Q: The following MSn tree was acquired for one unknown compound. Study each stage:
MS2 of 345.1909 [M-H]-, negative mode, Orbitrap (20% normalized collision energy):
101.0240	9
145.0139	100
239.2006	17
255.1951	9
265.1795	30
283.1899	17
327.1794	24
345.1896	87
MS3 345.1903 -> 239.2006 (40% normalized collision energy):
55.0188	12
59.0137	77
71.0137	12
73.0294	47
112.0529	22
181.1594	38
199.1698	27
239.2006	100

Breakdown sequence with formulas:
C17H29O7- -(C2H2O5)-> C15H27O2-
- Candidate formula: C17H30O7
- Name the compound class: Organic acids and derivatives > Carboxylic acids and derivatives > Tricarboxylic acids and derivatives
- Proposed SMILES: CCCCCCCCCCC(C(=O)O)C(O)(CCC(=O)O)C(=O)O
- Compound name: (3S,4S)-3-hydroxytetradecane-1,3,4-tricarboxylic acid
- What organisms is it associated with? Artemisia granatensis
